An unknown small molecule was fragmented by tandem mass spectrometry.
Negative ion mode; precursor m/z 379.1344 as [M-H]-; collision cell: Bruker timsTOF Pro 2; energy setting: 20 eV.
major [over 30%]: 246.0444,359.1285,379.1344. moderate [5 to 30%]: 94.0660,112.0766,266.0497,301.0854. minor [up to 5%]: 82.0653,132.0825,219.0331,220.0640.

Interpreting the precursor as [M-H]- gives M = 379.1344 + 1.0073, i.e. 380.1417 Da.
Candidates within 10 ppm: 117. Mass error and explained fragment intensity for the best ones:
C18H22ClFN4O2 +0.4 ppm, 100%
C17H22FN4O3P +0.8 ppm, 100%
C16H18F2N6O3 +2.2 ppm, 100%
Fragment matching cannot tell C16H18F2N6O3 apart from C18H22ClFN4O2; the correct formula is C18H22ClFN4O2 (+0.4 ppm, RDBE 9).
Going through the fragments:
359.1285 C18H20ClN4O2-, loss of hydrogen fluoride (FH)
301.0854 C15H14ClN4O-, loss of C3H7FO
246.0444 C12H9ClN3O-, loss of C6H12FNO
112.0766 C6H10NO-, loss of C12H11ClFN3O
94.0660 C6H8N-, loss of C12H13ClFN3O2
82.0653 C5H8N-, loss of C13H13ClFN3O2
Fragment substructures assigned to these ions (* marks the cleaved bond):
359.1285 *CC1CN(C(=O)Nc2cnn(-c3ccc(Cl)cc3)c2CC)CCCO1
246.0444 *C(=O)Nc1cnn(-c2ccc(Cl)cc2)c1CC
112.0766 *CC1CN(*)CCCO1
Spectrum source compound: CCc1c(NC(=O)N2CCCOC(CF)C2)cnn1-c1ccc(Cl)cc1, C18H22ClFN4O2.
